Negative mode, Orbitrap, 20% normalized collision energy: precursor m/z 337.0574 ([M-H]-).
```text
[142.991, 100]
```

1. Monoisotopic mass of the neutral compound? 338.0645
2. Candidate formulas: C13H14ClF3N2O3 (+0.5 ppm), C12H15FO10 (-0.7 ppm), C8H15Cl2F3N6O (+3.0 ppm), C9H16ClN6O4P (-3.7 ppm); 54 CHNOPSFCl formulas within 5 ppm
3. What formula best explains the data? C13H14ClF3N2O3
4. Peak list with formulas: 142.991 C6H4ClO2-
5. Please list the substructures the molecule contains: urea; benzene ring; trifluoromethyl; aryl chloride
6. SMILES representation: CCC(C)NC(=O)NC1(C(F)(F)F)Oc2ccc(Cl)cc2O1
